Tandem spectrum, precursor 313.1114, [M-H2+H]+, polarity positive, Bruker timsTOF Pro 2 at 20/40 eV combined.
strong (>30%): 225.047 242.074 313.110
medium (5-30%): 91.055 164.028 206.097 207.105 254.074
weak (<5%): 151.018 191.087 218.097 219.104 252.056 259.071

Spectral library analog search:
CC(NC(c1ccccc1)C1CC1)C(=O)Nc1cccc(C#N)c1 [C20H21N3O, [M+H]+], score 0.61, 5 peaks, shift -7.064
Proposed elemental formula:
C18H19ClN2O
Annotate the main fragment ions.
242.074 C15H13ClN+; 225.047 C15H10Cl+; 91.055 C7H7+
Key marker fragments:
91.055 = benzyl/tropylium
Candidate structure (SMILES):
NCCC(=O)N1Cc2cc(Cl)ccc2CC1c1ccccc1
